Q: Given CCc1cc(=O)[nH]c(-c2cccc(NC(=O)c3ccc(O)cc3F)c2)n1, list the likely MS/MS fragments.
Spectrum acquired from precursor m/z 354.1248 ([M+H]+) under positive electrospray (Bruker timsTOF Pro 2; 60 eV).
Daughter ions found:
>30%: 139.0197 [C7H4FO2+] | 5-30%: 83.0291 [C5H4F+], 98.0604, 119.0609, 117.0452, 111.0244 [C6H4FO+], 145.0405 | <5%: 102.0340 [C7H4N+], 113.0399 [C6H6FO+], 90.0339 [C6H4N+], 92.0493 [C6H6N+]
Ion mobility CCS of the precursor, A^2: 187.4
